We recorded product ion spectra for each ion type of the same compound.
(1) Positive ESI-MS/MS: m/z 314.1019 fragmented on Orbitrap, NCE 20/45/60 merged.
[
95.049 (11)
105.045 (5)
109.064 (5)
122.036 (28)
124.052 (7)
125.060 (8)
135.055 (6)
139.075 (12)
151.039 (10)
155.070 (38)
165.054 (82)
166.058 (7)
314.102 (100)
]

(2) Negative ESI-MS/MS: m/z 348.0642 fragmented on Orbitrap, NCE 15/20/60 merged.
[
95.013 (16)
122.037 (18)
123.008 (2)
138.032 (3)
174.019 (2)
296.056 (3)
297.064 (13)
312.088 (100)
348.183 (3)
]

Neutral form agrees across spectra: 313.0946 from 314.1019 as [M+H]+, 313.0948 from 348.0642 as [M+Cl]-.
Q: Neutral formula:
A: C17H15NO5
Q: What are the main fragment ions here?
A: from the [M+Cl]- precursor, 312.088 C17H14NO5-, 297.064 C16H11NO5-, 296.056 C16H10NO5-
Q: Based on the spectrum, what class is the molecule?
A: Organoheterocyclic compounds > Isocoumarans
Q: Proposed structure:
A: COc1cc(OC)cc(C(=O)Nc2ccc3c(c2)COC3=O)c1
